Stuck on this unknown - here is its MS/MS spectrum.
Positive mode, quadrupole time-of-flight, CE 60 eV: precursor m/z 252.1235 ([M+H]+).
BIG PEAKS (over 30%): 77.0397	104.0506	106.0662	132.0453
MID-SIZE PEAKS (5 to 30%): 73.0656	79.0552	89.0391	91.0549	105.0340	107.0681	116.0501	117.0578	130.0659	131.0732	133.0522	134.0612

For [M+H]+ the neutral molecule weighs 252.1235 - 1.0073 = 251.1162.
10 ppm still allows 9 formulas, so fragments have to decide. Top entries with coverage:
C13H17NO4 +1.9 ppm, 99%
C14H13N5 -3.5 ppm, 92%
C11H14FN5O -8.0 ppm, 99%
Tie-break: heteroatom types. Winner C13H17NO4 (+1.9 ppm, RDBE 6); runner-up C11H14FN5O needs more element kinds.
Annotated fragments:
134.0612 C8H8NO+, loss of C5H10O3
132.0453 C8H6NO+, loss of C5H12O3
130.0659 C9H8N+, loss of C4H10O4
117.0578 C8H7N+, loss of C5H11O4
106.0662 C7H8N+, loss of C6H10O4
104.0506 C7H6N+, loss of C6H12O4
79.0552 C6H7+, loss of C7H11NO4
77.0397 C6H5+, loss of C7H13NO4; phenyl
73.0656 C4H9O+, loss of C9H9NO3
Confirmed: CCC(OC)C(=O)Nc1ccccc1CC(=O)O (C13H17NO4).
